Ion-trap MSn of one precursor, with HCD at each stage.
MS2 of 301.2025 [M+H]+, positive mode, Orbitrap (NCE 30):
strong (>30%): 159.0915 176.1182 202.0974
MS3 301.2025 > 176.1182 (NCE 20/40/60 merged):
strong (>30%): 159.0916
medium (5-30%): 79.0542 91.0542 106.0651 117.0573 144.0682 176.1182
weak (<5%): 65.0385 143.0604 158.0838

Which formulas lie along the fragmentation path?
C17H25N4O+ -(C7H11NO)-> C10H14N3+
{"formula": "C17H24N4O", "smiles": "Cc1ccc2c(c1)nc(CNC(=O)NCC1CCCC1)n2C"}
